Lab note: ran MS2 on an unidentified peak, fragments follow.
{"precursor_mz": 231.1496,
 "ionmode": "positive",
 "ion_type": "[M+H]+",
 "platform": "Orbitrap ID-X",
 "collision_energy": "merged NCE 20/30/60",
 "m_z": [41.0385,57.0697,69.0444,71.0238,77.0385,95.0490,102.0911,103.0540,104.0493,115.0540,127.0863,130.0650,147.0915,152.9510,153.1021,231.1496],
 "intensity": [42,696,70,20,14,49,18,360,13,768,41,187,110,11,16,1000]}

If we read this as [M+H]+, the neutral should be 231.1496 - 1.0073 = 230.1423 Da.
5 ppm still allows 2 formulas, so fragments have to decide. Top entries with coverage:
C14H18N2O +1.8 ppm, 100%
C11H19FN2O2 -3.2 ppm, 39%
Best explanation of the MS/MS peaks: C14H18N2O (+1.8 ppm, RDBE 7).
Main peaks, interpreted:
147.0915 C9H11N2+, loss of C5H8O
130.0650 C9H8N+, loss of C5H11NO
115.0540 C9H7+, loss of C5H12N2O
103.0540 C8H7+, loss of C6H12N2O
95.0490 C6H7O+, loss of C8H12N2
69.0444 C3H5N2+, loss of C11H14O
57.0697 C4H9+, loss of C10H10N2O; butyl cation
Record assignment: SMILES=CC(C)(C)C(=O)N1N=CCC1c1ccccc1; formula=C14H18N2O
